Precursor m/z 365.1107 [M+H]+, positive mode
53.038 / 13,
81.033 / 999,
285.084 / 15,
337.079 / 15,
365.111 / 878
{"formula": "C18H15F3N2O3", "smiles": "C(=O)(OCC)c1cnc2c(C(F)(F)F)cccc2c1NCc1ccco1", "instrument": "Orbitrap ID-X", "collision_energy": "20% (normalized)"}
